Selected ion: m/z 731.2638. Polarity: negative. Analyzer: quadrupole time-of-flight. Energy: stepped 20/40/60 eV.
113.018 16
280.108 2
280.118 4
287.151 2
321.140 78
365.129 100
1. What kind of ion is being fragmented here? [2M-H]-
2. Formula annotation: C16H22N4O4S
3. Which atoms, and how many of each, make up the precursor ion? C32H43N8O8S2-
4. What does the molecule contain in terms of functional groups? carboxylic acid; amide; urea; piperidine; pyrrolidine; thiazole
5. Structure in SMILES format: O=C(O)c1csc(CNC(=O)C2CCCN(C(=O)N3CCCC3)C2)n1
